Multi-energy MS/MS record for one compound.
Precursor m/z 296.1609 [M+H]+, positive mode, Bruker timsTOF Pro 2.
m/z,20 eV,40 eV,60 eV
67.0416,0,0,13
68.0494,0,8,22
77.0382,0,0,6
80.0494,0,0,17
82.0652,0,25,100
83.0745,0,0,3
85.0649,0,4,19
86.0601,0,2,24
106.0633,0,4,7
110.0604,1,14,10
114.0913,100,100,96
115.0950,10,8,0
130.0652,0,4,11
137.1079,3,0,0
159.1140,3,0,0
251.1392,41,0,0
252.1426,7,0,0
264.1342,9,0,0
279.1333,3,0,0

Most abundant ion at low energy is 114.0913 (C6H12NO+); at high energy it is 82.0652 (C5H8N+).
{"fragments": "251.1392 C13H19N2O3+; 114.0913 C6H12NO+; 110.0604 C6H8NO+; 86.0601 C4H8NO+; 85.0649 C5H9O+; 82.0652 C5H8N+; 80.0494 C5H6N+; 68.0494 C4H6N+", "formula": "C14H21N3O4", "smiles": "COCC1(C(N)=O)CCCN1C(=O)Cc1c(C)noc1C", "name": "1-[2-(3,5-dimethyl-1,2-oxazol-4-yl)acetyl]-2-(methoxymethyl)pyrrolidine-2-carboxamide"}
